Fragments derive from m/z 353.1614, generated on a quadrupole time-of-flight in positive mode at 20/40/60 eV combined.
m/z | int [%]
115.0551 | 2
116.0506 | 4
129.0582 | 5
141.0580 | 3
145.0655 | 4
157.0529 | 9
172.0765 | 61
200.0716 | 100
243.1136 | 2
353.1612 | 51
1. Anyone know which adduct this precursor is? [M+H]+
2. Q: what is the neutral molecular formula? C19H20N4O3
3. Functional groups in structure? amide; alcohol; methoxy; benzene ring; pyridine; pyrazole
4. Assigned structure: COc1ccc2cc(C(=O)NC3CC(O)C3n3cccn3)c(C)nc2c1
